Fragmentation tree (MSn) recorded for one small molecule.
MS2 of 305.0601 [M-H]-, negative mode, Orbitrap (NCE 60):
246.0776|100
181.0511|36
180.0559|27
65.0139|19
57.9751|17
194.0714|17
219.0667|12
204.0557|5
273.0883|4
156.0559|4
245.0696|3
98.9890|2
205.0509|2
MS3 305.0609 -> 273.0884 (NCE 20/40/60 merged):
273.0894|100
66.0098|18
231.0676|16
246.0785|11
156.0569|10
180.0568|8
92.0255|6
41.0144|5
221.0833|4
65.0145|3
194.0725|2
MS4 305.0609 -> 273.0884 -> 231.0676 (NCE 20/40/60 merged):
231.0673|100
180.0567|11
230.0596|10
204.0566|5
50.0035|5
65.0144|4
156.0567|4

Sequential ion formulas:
C15H9N6S- -(S)-> C15H9N6- -(CH2N2)-> C14H7N4-
What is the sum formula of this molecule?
C15H10N6S
Best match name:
3-methyl-1-(1H-1,2,4-triazol-5-ylsulfanyl)pyrido[1,2-a]benzimidazole-4-carbonitrile
Inferred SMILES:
Cc1cc(Sc2ncn[nH]2)n2c(nc3ccccc32)c1C#N
